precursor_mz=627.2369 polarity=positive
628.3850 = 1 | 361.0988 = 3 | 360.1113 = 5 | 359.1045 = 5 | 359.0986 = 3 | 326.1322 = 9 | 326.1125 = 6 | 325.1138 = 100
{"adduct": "[2M+Na]+", "formula": "C14H17F3N2O2", "instrument": "Bruker timsTOF Pro 2", "collision_energy": "20 eV", "ccs": "242.0"}
